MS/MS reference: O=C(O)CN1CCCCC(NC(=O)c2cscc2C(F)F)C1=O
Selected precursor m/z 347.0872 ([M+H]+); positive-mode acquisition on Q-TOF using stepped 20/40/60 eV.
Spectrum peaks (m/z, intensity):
- TALL, 30-100%: 160.9870, 327.0815 [C14H16FN2O4S+], 142.0866 [C7H12NO2+], 124.0761 [C7H10NO+]
- MEDIUM, 5-30%: 96.0814 [C6H10N+], 307.0754 [C14H15N2O4S+], 170.0818, 329.0774 [C14H15F2N2O3S+]
